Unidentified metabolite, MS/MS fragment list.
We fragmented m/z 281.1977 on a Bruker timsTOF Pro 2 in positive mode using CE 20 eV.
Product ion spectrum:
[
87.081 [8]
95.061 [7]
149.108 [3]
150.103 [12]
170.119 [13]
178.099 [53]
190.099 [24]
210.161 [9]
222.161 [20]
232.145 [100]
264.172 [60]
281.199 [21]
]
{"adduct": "[M+H]+", "neutral_losses": "H3N (ammonia) to 264.172", "formula": "C14H24N4O2", "groups": "lactam; methoxy; secondary amine; pyrazole", "smiles": "CCC(COC)NC1CCC(=O)NC1c1ccnn1C"}
